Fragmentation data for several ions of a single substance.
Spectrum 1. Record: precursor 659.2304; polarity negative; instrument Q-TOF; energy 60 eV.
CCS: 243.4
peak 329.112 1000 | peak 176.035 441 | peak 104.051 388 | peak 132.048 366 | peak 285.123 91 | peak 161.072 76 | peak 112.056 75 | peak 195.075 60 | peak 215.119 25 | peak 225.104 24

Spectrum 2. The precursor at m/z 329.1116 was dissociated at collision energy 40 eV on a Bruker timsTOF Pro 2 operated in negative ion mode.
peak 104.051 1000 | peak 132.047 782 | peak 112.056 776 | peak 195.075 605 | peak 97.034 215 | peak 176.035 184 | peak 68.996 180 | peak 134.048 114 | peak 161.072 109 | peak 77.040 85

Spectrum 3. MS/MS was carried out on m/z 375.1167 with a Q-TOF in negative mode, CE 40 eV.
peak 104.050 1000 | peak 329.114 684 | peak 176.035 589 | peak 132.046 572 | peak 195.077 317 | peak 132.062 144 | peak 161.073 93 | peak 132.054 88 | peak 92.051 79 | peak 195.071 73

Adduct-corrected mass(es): 330.1188 from 659.2304 as [2M-H]-; 330.1189 from 329.1116 as [M-H]-; 330.1185 from 375.1167 as [M+HCOO]-.
Q: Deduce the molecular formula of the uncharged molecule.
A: C15H17F3N2O3
Q: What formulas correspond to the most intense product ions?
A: from the [M-H]- precursor, 195.075 C7H10F3N2O-, 176.035 C9H6NO3-, 112.056 C6H7FN-, 104.051 C7H6N-, 68.996 CF3-
Q: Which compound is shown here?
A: 3-({[3-methyl-3-(trifluoromethyl)pyrrolidine-1-carbonyl]amino}methyl)benzoic acid
Q: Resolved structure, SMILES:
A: CC1(C(F)(F)F)CCN(C(=O)NCc2cccc(C(=O)O)c2)C1
